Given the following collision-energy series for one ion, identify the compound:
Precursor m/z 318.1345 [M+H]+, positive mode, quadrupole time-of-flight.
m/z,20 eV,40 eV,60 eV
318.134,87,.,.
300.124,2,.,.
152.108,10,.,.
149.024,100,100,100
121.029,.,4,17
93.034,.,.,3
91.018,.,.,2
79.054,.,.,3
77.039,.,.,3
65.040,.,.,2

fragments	149.024 C8H5O3+; 121.029 C7H5O2+
formula	C17H19NO5
smiles	O=C(O)C1CCN(C(=O)c2cccc3c2OCO3)C2CCCC12
